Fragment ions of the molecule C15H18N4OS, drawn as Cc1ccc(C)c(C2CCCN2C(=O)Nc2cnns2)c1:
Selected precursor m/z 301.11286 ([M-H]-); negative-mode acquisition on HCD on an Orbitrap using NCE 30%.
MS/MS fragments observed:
Weak, 0-5%: 59.99123 99.98648 114.99744 273.10821 | Medium, 5-30%: 57.97556 71.99130 99.00240 | Strong, 30-100%: 41.99836 [CNO-] 70.98345
